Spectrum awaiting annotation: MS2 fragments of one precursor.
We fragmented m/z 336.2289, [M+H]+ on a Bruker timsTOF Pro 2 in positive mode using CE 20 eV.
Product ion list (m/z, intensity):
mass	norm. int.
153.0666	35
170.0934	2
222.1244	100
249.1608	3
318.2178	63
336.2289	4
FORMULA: C18H29N3O3
SMILES: COCCn1ccc(C(=O)N2CCCC2C2CCCCC2(C)O)n1
